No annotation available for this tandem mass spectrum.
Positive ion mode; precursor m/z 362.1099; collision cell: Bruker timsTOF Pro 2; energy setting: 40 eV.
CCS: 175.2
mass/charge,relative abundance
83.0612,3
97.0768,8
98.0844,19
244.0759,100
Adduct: [M+H]+
Formula: C13H17F2N5O3S
Smiles: O=S(=O)(Cc1ccon1)N1CCN(Cc2nccn2C(F)F)CC1
Name: 1-{[1-(difluoromethyl)-1H-imidazol-2-yl]methyl}-4-[(1,2-oxazol-3-yl)methanesulfonyl]piperazine
